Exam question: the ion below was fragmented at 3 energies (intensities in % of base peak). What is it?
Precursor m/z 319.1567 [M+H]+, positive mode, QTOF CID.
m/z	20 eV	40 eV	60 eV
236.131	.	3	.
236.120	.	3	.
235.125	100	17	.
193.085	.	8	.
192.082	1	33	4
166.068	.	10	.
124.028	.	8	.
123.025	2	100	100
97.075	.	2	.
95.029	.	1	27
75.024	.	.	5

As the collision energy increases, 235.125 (C13H16FN2O+) gives way to 123.025 (C7H4FO+) as the dominant ion.
Fragments: 235.125 C13H16FN2O+, 192.082 C11H11FNO+, 166.068 C9H9FNO+, 123.025 C7H4FO+, 95.029 C6H4F+
Formula: C16H19FN4O2
Smiles: Cc1noc(C(C)N2CCN(C(=O)c3ccccc3F)CC2)n1
